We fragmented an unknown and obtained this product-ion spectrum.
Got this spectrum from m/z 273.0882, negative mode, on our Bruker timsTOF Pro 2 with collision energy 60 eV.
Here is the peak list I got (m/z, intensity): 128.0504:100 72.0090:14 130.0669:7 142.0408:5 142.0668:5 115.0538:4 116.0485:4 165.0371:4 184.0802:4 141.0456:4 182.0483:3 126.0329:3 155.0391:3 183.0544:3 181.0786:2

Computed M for [M-H]-: 273.0882 + 1.0073 = 274.0955
Q: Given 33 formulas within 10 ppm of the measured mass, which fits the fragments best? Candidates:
C14H14N2O4 +0.4 ppm, 97%
C7H20ClN4O3P -2.5 ppm, 94%
C8H15N6O3P +4.2 ppm, 97%
C12H11FN6O -8.6 ppm, 91%
C7H19N2O7P +9.1 ppm, 90%
Candidate C14H14N2O4 preferred (+0.4 ppm, RDBE 9); candidates such as C8H15N6O3P achieve the same coverage only with more heteroatom kinds.
Breaking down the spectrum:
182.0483 C11H6N2O-, loss of C3H7O3
155.0391 C10H5NO-, loss of C4H8NO3
141.0456 C9H5N2-, loss of C5H8O4
130.0669 C9H8N-, loss of C5H5NO4
128.0504 C9H6N-, loss of C5H7NO4
72.0090 C2H2NO2-, loss of C12H11NO2
Conclusion: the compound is CC(O)C(NC(=O)c1cccc2cccnc12)C(=O)O, formula C14H14N2O4.
